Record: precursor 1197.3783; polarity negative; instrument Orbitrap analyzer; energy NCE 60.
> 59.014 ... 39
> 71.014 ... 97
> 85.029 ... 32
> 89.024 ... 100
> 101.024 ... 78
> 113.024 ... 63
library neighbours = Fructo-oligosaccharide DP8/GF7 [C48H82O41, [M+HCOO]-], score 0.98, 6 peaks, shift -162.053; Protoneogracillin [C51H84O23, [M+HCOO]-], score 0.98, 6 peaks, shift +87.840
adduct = [M+HCOO]-
formula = C42H72O36
diagnostic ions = 113.024 = hexuronic-acid or hexose ring fragment; 59.014 = acetate or sugar cross-ring ion
name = 1-Kestoheptaose
smiles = OCC1OC(OC2(COC3(COC4(COC5(COC6(COC7(CO)OC(CO)C(O)C7O)OC(CO)C(O)C6O)OC(CO)C(O)C5O)OC(CO)C(O)C4O)OC(CO)C(O)C3O)OC(CO)C(O)C2O)C(O)C(O)C1O
